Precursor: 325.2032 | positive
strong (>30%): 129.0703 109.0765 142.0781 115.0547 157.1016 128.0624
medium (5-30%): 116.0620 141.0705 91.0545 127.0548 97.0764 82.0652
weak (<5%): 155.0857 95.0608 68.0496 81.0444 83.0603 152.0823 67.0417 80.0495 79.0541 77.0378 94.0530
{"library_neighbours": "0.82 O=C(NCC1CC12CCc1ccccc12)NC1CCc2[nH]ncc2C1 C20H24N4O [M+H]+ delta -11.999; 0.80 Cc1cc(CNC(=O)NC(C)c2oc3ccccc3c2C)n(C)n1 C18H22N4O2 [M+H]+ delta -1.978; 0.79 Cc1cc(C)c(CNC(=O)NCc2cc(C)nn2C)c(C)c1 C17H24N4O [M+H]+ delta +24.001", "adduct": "[M+H]+", "neutral_mass": "324.1950", "candidate_formulas": "C16H25FN4O2 (-0.7 ppm), C17H29N2O2P (-2.3 ppm), C19H24N4O (+2.8 ppm), C14H30FN2O3P (-5.8 ppm), C16H34ClO2P (-7.9 ppm); 23 CHNOPSFCl formulas within 10 ppm", "formula": "C19H24N4O", "diagnostic_ions": "91.0545 = benzyl/tropylium", "name": "1-(1,2,2a,3,4,5-hexahydroacenaphthylen-1-yl)-3-[2-(1-methyl-1H-pyrazol-5-yl)ethyl]urea", "smiles": "Cn1nccc1CCNC(=O)NC1CC2CCCc3cccc1c32", "instrument": "Bruker timsTOF Pro 2", "collision_energy": "60 eV", "ccs": "181.4"}
